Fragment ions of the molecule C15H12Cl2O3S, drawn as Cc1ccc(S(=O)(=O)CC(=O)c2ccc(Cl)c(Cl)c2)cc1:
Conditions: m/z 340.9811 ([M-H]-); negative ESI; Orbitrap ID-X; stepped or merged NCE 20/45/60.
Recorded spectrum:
strong [> 30 %]:
195.0112 [C9H7O3S-], 340.9811 [C15H11Cl2O3S-]
medium [5–30 %]:
107.0496, 147.0442
weak [≤ 5 %]:
60.9751 [CHOS-], 126.9950, 131.0493, 155.0166 [C7H7O2S-], 186.9714 [C8H5Cl2O-], 201.9584
